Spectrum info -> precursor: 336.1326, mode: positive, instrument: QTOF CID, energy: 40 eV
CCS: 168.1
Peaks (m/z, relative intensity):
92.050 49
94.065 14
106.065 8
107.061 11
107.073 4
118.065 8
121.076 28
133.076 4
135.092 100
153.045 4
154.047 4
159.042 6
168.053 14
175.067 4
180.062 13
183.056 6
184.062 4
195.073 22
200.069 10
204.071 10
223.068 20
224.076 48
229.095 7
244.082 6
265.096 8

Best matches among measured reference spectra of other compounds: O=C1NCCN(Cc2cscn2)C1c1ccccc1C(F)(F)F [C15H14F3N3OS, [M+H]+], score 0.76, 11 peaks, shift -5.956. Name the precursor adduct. [M+H]+. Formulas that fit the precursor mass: C13H18N7O2P (-1.9 ppm), C17H16F3N3O (+2.3 ppm), C16H27Cl2NS (+3.6 ppm), C11H18FN5O6 (+3.6 ppm), C13H23FN3O2PS (+6.1 ppm); 57 CHNOPSFCl formulas within 10 ppm. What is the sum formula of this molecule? C17H16F3N3O. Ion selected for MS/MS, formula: C17H17F3N3O+. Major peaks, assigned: 224.076 C11H10F2N2O+, 223.068 C11H9F2N2O+, 195.073 C10H9F2N2+, 180.062 C10H8F2N+, 135.092 C8H11N2+, 121.076 C7H9N2+, 94.065 C6H8N+, 92.050 C6H6N+. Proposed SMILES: O=C1NCCN(Cc2ccccn2)C1c1ccccc1C(F)(F)F.
